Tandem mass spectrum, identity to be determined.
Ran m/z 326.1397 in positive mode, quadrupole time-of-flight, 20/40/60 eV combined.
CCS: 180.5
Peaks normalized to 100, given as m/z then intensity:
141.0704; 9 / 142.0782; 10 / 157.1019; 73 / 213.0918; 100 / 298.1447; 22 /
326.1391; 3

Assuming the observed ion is [M+H]+, M is 326.1397 - 1.0073 = 325.1324 Da.
Considering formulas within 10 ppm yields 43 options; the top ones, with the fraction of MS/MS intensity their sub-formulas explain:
C11H21ClFN5O3 +2.2 ppm, 96%
C10H21FN5O4P +2.8 ppm, 100%
C19H19NO4 +3.1 ppm, 100%
C9H17F2N7O4 +4.4 ppm, 100%
C13H20N5O3P +6.3 ppm, 90%
Candidate C19H19NO4 preferred (+3.1 ppm, RDBE 11); candidates such as C9H17F2N7O4 achieve the same coverage only with more heteroatom kinds.
Given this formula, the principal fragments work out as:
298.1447 C18H20NO3+, loss of carbon monoxide (CO)
213.0918 C14H13O2+, loss of C5H7NO2
142.0782 C11H10+, loss of C8H10NO4
141.0704 C11H9+, loss of C8H11NO4
Result: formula C19H19NO4, SMILES Cc1ccc(OC(C)C(=O)Oc2ccc3c(c2)CCC(=O)N3)cc1
